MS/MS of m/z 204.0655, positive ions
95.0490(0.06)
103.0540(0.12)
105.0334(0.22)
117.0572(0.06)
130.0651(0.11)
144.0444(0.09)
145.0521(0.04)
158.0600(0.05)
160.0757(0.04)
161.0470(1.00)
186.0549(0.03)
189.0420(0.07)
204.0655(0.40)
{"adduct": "[M+H]+", "neutral_mass": "203.0582", "candidate_formulas": "C11H9NO3 (-0.1 ppm), C6H12F3NOS (-4.7 ppm), C5H10N5O2P (+5.0 ppm); 5 CHNOPSFCl formulas within 5 ppm", "formula": "C11H9NO3", "fragments": "186.0549 C11H8NO2+; 160.0757 C10H10NO+; 158.0600 C10H8NO+; 145.0521 C9H7NO+; 144.0444 C9H6NO+; 130.0651 C9H8N+; 117.0572 C8H7N+", "smiles": "O=C(O)Cc1cc(-c2ccccc2)on1", "instrument": "Orbitrap ID-X", "collision_energy": "NCE 45"}
